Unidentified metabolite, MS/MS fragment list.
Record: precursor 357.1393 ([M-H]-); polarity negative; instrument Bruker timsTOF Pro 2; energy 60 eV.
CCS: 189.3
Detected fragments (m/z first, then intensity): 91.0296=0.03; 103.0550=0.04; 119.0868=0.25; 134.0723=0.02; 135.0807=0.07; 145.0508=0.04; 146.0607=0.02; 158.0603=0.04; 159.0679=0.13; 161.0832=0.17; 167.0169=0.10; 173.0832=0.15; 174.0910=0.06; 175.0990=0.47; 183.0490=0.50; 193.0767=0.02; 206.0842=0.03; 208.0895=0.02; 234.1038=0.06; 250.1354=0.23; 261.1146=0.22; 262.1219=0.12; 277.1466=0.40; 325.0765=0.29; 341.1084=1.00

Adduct [M-H]- -> M = 357.1393 + 1.0073 = 358.1466 Da
75 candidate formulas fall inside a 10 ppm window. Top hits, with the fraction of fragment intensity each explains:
C18H22N4O2S +0.6 ppm, 99%
C15H23FN4O3S -2.6 ppm, 98%
C13H17F3N8O -3.3 ppm, 93%
C15H20F2N4O4 +3.7 ppm, 92%
C11H19FN10OS +4.9 ppm, 90%
The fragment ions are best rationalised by C18H22N4O2S (delta +0.6 ppm, RDBE 10).
Taking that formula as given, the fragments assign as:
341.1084 C17H17N4O2S-, loss of CH4
183.0490 C9H11O2S-, loss of C9H10N4
175.0990 C9H11N4-, loss of C9H10O2S
173.0832 C9H9N4-, loss of C9H12O2S
161.0832 C8H9N4-, loss of C10H12O2S
159.0679 C8H7N4-, loss of C10H14O2S
119.0868 C9H11-, loss of C9H10N4O2S
Answer: C18H22N4O2S, CC(C)c1ccc(S(=O)(=O)Nc2ccc3nnc(C(C)C)n3c2)cc1
